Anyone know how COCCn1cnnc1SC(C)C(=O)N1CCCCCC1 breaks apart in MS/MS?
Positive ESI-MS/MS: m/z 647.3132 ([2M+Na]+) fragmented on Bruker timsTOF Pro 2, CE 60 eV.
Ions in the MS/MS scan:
strong (>30%): 335.1515 [C14H24N4NaO2S+]
medium (5-30%): 176.1057 [C9H15NNaO+] 182.0361 [C5H9N3NaOS+]
weak (<5%): 98.0952 [C6H12N+]
CCS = 251.3
